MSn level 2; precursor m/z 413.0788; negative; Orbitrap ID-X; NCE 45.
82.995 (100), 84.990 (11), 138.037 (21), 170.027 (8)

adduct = [M-H]-
neutral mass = 414.0861
formula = C18H17F3N2O4S
groups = amide; lactam; benzene ring; morpholine; thiophene; trifluoromethyl
smiles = O=C(NCc1ccc(OC(F)(F)F)cc1)C1COCC(=O)N1Cc1cccs1
